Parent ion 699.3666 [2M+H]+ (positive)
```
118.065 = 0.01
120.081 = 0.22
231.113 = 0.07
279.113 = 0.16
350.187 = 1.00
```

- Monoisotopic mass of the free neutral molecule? 349.1790
- Write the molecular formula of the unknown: C21H23N3O2
- Precursor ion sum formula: C42H47N6O4+
- Resolved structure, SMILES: c1(C(=O)N2CCCC2)cccc(CNC(=O)N2Cc3ccccc3C2)c1
- Which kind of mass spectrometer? Bruker timsTOF Pro 2
- CE: 40 eV
- CCS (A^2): 253.6
